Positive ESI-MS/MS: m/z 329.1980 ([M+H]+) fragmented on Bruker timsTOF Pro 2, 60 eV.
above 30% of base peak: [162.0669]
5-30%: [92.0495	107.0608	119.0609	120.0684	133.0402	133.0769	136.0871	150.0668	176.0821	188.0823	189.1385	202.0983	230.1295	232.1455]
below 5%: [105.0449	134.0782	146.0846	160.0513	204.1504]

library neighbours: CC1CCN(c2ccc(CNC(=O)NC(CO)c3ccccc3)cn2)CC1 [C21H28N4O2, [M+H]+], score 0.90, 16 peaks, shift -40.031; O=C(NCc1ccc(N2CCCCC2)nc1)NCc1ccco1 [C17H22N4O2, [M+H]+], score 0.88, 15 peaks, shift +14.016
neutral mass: 328.1899
candidate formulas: C18H24N4O2 (+2.4 ppm), C18H32OS2 (+3.9 ppm), C11H21FN10O (+7.1 ppm); 30 CHNOPSFCl formulas within 10 ppm
formula: C18H24N4O2
smiles: C(=O)(NCc1ccc(N2CCC(C)CC2)nc1)NCc1ccco1
